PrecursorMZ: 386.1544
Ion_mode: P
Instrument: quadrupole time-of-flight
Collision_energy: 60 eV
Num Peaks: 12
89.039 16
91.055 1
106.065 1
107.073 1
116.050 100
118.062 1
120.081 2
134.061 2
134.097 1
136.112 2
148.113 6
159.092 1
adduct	[M+H]+
neutral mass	385.1460
precursor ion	C20H24N3O3S+
fragments	148.113 C10H14N+, 116.050 C8H6N+, 89.039 C7H5+
formula	C20H23N3O3S
rdbe	11
groups	amide, nitrile, sulfonamide, benzene ring
smiles	c1cc(C#N)ccc1CS(=O)(=O)N(C)CC(=O)N(CC)c1ccccc1C
